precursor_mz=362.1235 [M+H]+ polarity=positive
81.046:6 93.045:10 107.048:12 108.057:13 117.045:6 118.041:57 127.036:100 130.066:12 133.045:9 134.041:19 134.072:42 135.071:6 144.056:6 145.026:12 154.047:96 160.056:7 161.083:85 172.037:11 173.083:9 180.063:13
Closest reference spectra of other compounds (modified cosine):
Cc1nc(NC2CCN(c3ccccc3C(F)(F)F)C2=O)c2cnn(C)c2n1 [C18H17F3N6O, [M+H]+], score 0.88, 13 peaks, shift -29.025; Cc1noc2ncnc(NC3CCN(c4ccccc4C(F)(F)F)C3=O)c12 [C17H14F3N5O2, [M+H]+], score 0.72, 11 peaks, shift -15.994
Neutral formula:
C17H14F3N5O
Moieties:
lactam; benzene ring; pyrimidine; trifluoromethyl
Canonical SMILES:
O=C1C(Nc2ncnc3[nH]ccc23)CCN1c1ccccc1C(F)(F)F
Which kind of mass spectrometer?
Bruker timsTOF Pro 2
Energy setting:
60 eV
CCS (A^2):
180.8
